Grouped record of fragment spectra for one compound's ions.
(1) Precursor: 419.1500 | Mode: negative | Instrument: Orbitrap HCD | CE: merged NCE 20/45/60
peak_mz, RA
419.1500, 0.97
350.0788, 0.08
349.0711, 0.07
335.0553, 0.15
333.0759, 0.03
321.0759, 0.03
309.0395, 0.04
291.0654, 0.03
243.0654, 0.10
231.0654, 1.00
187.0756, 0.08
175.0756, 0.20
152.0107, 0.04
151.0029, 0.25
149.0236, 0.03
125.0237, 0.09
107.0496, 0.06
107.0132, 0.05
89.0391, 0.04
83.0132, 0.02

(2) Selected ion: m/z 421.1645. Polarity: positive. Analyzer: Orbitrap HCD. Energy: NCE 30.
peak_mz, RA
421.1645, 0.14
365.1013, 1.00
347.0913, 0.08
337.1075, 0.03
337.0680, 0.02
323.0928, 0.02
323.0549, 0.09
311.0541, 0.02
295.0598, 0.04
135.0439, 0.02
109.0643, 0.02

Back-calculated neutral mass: 420.1573 from 419.1500 as [M-H]-; 420.1572 from 421.1645 as [M+H]+.
1. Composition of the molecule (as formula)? C25H24O6
2. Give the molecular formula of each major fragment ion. from the [M+H]+ precursor, 365.1013 C21H17O6+, 347.0913 C21H15O5+, 337.1075 C20H17O5+, 323.0549 C18H11O6+, 295.0598 C17H11O5+
3. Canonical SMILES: CC(C)=CCc1c(-c2ccc(O)c3c2OC(C)(C)C=C3)oc2cc(O)cc(O)c2c1=O
4. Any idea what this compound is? Kuwanon A
